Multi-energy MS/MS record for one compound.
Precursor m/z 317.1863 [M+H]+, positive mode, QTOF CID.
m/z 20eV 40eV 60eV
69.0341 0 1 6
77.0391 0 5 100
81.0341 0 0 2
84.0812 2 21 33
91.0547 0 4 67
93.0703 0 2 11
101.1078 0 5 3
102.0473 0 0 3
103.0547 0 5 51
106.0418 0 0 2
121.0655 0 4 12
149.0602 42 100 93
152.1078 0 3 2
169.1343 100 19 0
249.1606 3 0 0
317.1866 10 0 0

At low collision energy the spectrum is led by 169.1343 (C9H17N2O+); at high energy, 77.0391 (C6H5+) takes over.
Major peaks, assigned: 169.1343 C9H17N2O+; 149.0602 C9H9O2+; 121.0655 C8H9O+; 103.0547 C8H7+; 93.0703 C7H9+; 91.0547 C7H7+; 84.0812 C5H10N+; 77.0391 C6H5+. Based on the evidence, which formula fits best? C18H24N2O3. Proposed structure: CCc1ccc(O)c(C(=O)N2CCC(NC(=O)C3CC3)CC2)c1. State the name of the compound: N-[1-(5-ethyl-2-hydroxybenzoyl)piperidin-4-yl]cyclopropanecarboxamide.
